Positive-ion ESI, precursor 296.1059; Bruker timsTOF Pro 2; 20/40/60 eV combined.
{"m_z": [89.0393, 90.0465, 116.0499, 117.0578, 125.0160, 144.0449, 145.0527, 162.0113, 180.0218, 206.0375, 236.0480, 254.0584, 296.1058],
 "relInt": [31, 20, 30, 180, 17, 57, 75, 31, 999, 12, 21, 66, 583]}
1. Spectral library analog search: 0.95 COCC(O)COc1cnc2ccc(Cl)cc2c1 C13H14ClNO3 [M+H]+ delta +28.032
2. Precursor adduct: [M+H]+
3. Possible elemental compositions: C8H18ClN7OS (+1.4 ppm), C10H15F2N3O5 (+2.2 ppm), C15H18ClNO3 (+3.7 ppm), C11H22NO4PS (-7.1 ppm), C18H14FNO2 (-7.6 ppm); 36 CHNOPSFCl formulas within 10 ppm
4. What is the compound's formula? C15H18ClNO3
5. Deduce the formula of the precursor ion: C15H19ClNO3+
6. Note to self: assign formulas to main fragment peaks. 254.0584 C12H13ClNO3+; 180.0218 C9H7ClNO+; 145.0527 C9H7NO+; 144.0449 C9H6NO+; 117.0578 C8H7N+
7. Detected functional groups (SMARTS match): alcohol, benzene ring, pyridine, aryl chloride
8. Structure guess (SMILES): CC(C)OCC(O)COc1cnc2ccc(Cl)cc2c1
